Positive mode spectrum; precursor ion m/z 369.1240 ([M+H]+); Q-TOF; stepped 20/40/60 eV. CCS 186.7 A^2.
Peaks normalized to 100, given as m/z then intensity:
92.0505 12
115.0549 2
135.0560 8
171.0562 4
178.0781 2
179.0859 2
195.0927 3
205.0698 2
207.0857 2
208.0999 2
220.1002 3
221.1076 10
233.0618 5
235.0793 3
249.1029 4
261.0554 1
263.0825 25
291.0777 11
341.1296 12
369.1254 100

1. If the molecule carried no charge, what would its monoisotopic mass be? 368.1161
2. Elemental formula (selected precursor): C23H17N2O3+
3. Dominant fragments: 341.1296 C22H17N2O2+; 291.0777 C17H11N2O3+; 263.0825 C16H11N2O2+; 221.1076 C15H13N2+; 92.0505 C6H6N+
4. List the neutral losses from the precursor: CO (carbon monoxide) to 341.1296; C6H6 (benzene) to 291.0777
5. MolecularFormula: C23H16N2O3
6. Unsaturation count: 17
7. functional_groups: lactam; benzene ring; pyridine
8. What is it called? 2-(5-methylpyridin-2-yl)-1-phenyl-1H,2H,3H,9H-chromeno[2,3-c]pyrrole-3,9-dione
9. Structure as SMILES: Cc1ccc(N2C(=O)c3oc4ccccc4c(=O)c3C2c2ccccc2)nc1
